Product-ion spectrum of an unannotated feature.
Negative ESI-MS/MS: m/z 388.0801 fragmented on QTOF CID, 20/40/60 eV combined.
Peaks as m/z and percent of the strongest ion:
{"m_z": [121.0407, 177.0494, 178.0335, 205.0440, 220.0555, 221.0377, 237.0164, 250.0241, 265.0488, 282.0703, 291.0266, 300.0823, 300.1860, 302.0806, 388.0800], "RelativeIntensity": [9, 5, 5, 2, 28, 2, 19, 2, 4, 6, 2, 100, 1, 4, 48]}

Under [M-H]-, neutral M equals 388.0801 + 1.0073 = 389.0874 Da.
Formula: C18H19N3O3S2, +1.5 ppm, RDBE 11 (one of 160 candidates at 10 ppm).
Assign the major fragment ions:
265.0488 C12H13N2OS2-, loss of C6H5NO2
237.0164 C10H9N2OS2-, loss of C8H9NO2
177.0494 C9H9N2S-, loss of C9H9NO3S
Fragment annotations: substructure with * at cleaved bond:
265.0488 *C(C)Sc1nc2sc3c(c2c(=O)[nH]1)CCCC3
237.0164 *Sc1nc2sc3c(c2c(=O)[nH]1)CCCC3
The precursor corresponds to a C18H19N3O3S2 species with structure CC(Sc1nc2sc3c(c2c(=O)[nH]1)CCCC3)C(=O)NCc1ccco1.
